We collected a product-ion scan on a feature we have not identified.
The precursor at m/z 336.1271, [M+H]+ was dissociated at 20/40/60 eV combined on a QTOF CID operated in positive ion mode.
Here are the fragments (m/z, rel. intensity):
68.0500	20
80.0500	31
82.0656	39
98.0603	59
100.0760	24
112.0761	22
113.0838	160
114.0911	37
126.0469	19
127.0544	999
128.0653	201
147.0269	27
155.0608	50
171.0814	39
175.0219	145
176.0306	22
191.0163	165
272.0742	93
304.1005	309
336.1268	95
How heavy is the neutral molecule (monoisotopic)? 335.1191
Fragmentation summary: 304.1005 C16H18NO3S+, 272.0742 C15H14NO2S+, 191.0163 C10H7O2S+, 175.0219 C10H7OS+, 127.0544 C10H7+, 113.0838 C6H11NO+, 98.0603 C5H8NO+, 82.0656 C5H8N+
Which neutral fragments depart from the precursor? CH4O (methanol) to 304.1005
Give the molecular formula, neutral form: C17H21NO4S
Number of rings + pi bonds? 8
Proposed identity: (2S,4R)-4-methoxy-2-(methoxymethyl)-1-(naphthalene-2-sulfonyl)pyrrolidine
What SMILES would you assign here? COCC1CC(OC)CN1S(=O)(=O)c1ccc2ccccc2c1
